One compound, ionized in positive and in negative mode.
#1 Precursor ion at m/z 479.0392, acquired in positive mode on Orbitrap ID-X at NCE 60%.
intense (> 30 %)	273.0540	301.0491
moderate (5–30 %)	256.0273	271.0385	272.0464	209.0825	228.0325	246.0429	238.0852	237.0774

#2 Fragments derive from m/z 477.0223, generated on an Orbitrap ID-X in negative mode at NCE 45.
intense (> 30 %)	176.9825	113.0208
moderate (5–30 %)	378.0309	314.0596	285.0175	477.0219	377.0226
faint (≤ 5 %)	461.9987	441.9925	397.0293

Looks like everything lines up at 478.0319 from 479.0392 as [M+H]+, 478.0296 from 477.0223 as [M-H]- neutral.
So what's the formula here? C20H13ClF2N4O4S. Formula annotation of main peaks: from the [M+H]+ precursor, 273.0540 C13H10ClN4O+, 256.0273 C13H7ClN3O+, 246.0429 C12H9ClN3O+, 237.0774 C13H9N4O+. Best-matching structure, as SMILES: COc1ncc(-c2ccc3ncc(Cl)c(=O)n3c2)cc1NS(=O)(=O)c1ccc(F)cc1F. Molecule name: PI3K/mTOR Inhibitor-2.
